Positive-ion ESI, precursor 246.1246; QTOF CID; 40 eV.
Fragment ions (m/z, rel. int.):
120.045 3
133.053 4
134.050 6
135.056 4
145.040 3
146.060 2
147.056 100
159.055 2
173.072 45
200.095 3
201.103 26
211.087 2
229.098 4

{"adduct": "[M+H]+", "neutral_mass": "245.1164", "precursor_ion": "C13H16N3O2+", "fragments": "229.098 C13H13N2O2+; 201.103 C12H13N2O+; 200.095 C12H12N2O+; 173.072 C10H9N2O+; 147.056 C8H7N2O+; 135.056 C7H7N2O+; 134.050 C7H6N2O+", "neutral_losses": "H3N (ammonia) to 229.098; CH3NO (formamide (or NH3 + CO)) to 201.103", "formula": "C13H15N3O2", "rdbe": "8", "groups": "amide, aniline nitrogen, benzene ring, piperidine", "smiles": "NC(=O)C1CCN(c2nc3ccccc3o2)CC1"}
